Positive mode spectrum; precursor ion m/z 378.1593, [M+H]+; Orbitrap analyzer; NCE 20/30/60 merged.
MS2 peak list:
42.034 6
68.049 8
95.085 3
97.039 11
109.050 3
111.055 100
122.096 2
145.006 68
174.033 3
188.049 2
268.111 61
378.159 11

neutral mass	377.1522
precursor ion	C17H24N5O3S+
fragments	268.111 C12H18N3O2S+, 145.006 C4H5N2O2S+, 111.055 C5H7N2O+
formula	C17H23N5O3S
rdbe	9
groups	sulfonamide, pyrrolidine, pyrazole, pyrimidine
smiles	Cc1ccnc(OCC23CCCC2CN(S(=O)(=O)c2cnn(C)c2)C3)n1
